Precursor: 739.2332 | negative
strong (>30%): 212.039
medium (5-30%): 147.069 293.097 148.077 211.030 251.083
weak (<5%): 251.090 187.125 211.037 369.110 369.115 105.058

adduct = [2M-H]-
neutral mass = 370.1199
formula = C16H22N2O6S
smiles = OC(=O)C1(COC)CCCN1S(=O)(=O)c1ccc(C)c(NC(C)=O)c1
instrument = Bruker timsTOF Pro 2
collision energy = 60 eV
ccs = 253.2
